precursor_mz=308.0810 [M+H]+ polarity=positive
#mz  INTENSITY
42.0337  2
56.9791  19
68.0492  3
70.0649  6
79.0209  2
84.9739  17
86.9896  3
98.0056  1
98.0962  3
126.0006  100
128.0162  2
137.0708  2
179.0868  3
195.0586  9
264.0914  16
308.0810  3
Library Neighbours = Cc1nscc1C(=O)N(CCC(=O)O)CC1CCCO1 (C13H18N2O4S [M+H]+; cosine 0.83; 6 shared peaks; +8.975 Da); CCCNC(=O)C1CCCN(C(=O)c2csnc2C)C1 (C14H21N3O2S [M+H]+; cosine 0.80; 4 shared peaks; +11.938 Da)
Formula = C12H13N5O3S
Fragments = 264.0914 C11H14N5OS+, 195.0586 C9H11N2OS+, 126.0006 C5H4NOS+, 70.0649 C4H8N+, 68.0492 C4H6N+
Smiles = Cc1nscc1C(=O)N1CCC(n2cc(C(=O)O)nn2)C1
Instrument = Orbitrap ID-X
Collision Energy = NCE 15/20/60 merged
